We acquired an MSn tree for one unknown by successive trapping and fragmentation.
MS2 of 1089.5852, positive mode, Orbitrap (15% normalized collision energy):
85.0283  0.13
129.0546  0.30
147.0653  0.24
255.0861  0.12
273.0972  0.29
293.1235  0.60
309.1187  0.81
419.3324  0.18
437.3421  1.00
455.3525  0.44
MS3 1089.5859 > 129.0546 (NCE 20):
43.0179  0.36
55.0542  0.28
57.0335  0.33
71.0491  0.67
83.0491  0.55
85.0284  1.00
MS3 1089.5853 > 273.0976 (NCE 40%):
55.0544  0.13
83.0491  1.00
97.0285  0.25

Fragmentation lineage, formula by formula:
C54H89O22+ -(C48H80O19)-> C6H9O3+
C54H89O22+ -(C42H72O15)-> C12H17O7+
Adduct	[M+H]+
Formula	C54H88O22
Class	Terpene glycosides
Smiles	CC1OC(OC2C(CO)OC(OC3C(O)C(CO)OC(OC4CCC5(C)C(CCC6(C)C5C=CC57OCC8(CCC(C)(C)CC85)C(O)CC67C)C4(C)CO)C3OC3OC(C)C(O)C(O)C3O)C(O)C2O)C(O)C(O)C1O
